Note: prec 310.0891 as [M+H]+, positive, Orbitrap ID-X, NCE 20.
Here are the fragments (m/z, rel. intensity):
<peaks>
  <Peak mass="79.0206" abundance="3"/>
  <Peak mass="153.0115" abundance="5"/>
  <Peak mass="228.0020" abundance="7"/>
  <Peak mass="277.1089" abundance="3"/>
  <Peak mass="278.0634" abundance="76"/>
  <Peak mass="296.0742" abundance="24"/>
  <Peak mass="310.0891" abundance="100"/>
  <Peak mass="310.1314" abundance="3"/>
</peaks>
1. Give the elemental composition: C18H15NO2S
2. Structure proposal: COC(=O)c1c(-c2ccc(-c3ccccc3)cc2)csc1N
